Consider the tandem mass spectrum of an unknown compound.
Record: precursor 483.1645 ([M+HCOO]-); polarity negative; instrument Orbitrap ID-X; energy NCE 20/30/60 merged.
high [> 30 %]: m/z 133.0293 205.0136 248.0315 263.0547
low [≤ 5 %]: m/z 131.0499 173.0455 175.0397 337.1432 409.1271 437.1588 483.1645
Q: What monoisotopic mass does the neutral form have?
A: 438.1679
Q: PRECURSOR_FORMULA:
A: C26H27O9-
Q: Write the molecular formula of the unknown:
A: C25H26O7
Q: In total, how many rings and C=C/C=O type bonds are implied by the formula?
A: 13
Q: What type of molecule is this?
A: Fatty acid esters
Q: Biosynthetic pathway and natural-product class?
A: Shikimates and Phenylpropanoids; Lignans
Q: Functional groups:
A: ester; lactone; phenol; methoxy; benzene ring; prenyl
Q: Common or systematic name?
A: 2-O-methylbutyrolactone I
Q: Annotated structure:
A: COC(=O)C1(Cc2ccc(O)c(CC=C(C)C)c2)OC(=O)C(OC)=C1c1ccc(O)cc1
